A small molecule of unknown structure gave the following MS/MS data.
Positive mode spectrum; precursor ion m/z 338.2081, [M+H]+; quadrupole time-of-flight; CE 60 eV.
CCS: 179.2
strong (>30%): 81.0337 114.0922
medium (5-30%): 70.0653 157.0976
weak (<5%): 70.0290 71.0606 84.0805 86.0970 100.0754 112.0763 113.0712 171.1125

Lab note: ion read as [M+H]+, so M = 338.2081 - 1.0073 = 337.2008 Da.
Accurate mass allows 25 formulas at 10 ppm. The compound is C17H27N3O4 (+2.0 ppm, 6 rings plus double bonds).
Fragments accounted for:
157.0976 C7H13N2O2+, loss of C10H15NO2
114.0922 C6H12NO+, loss of C11H16N2O3
113.0712 C5H9N2O+, loss of C12H19NO3
84.0805 C5H10N+, loss of C12H18N2O4
81.0337 C5H5O+, loss of C12H23N3O3
70.0653 C4H8N+, loss of C13H20N2O4
Suggested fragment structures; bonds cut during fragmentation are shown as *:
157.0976 *C(=O)NCCN1CCOCC1
114.0922 *CCN1CCOCC1
81.0337 *Cc1ccco1
Everything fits C1COCCN1CCNC(=O)N(Cc1ccco1)CC1CCCO1, a C17H27N3O4 molecule.
Isomers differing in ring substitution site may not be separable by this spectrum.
